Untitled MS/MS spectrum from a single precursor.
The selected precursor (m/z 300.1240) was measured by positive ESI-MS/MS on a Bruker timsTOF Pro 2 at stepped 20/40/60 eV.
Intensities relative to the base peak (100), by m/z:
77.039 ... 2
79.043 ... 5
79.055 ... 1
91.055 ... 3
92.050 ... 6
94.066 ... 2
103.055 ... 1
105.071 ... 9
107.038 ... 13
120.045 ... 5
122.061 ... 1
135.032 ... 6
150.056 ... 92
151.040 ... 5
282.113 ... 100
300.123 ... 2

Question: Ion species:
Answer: [M+H]+
Question: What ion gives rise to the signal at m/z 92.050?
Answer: C6H6N+
Question: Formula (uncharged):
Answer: C17H17NO4
Question: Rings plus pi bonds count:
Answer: 10
Question: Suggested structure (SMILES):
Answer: COc1cc(NC(=O)CCc2ccccc2)ccc1C(=O)O
